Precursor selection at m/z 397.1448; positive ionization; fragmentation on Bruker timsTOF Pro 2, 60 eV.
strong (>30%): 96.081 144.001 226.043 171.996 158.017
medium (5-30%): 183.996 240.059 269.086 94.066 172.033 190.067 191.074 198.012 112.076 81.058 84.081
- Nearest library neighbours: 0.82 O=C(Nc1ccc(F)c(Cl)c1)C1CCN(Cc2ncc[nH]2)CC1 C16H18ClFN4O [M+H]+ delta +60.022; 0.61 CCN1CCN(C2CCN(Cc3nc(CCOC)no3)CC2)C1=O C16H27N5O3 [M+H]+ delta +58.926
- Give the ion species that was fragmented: [M+H]+
- Identify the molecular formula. C18H22ClFN4O3
- Exercise: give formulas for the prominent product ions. 269.086 C13H15ClFN2O+; 240.059 C12H12ClFNO+; 226.043 C11H10ClFNO+; 183.996 C8H4ClFNO+; 171.996 C7H4ClFNO+; 158.017 C7H6ClFN+; 144.001 C6H4ClFN+; 96.081 C6H10N+
- Structural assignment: COC(C)c1noc(CN2CCC(C(=O)Nc3ccc(F)c(Cl)c3)CC2)n1
